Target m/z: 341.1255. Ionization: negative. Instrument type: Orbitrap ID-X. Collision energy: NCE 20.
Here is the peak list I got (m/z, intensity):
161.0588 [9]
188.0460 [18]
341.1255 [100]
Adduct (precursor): [M-H]-
Assigned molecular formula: C17H18N4O4
Parent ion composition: C17H17N4O4-
Note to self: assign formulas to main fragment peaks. 188.0460 C9H6N3O2-, 161.0588 C8H7N3O-
Top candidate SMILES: Cc1cc(=O)c(OCC(=O)Nc2ccc3nc(CO)[nH]c3c2)cn1C
